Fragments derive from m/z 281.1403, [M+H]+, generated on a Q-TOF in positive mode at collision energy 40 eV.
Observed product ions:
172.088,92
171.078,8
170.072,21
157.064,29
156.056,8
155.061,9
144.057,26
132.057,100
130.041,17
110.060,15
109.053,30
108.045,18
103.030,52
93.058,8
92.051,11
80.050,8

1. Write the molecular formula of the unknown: C16H16N4O
2. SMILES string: N#Cc1ccc(N2CCC(OCc3ccncc3)C2)nc1
3. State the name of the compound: 6-{3-[(pyridin-4-yl)methoxy]pyrrolidin-1-yl}pyridine-3-carbonitrile
